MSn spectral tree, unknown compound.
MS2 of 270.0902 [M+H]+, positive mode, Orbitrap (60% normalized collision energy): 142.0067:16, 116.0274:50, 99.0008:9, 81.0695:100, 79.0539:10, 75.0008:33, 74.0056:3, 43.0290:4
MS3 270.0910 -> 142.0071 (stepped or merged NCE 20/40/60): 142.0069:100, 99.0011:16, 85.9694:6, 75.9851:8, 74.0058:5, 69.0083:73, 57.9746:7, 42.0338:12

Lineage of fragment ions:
C11H16N3O3S+ -(C7H12O2)-> C4H4N3OS+
FORMULA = C11H15N3O3S
SMILES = OC(=O)C1CCCCC1C(=O)Nc1nnc(C)s1
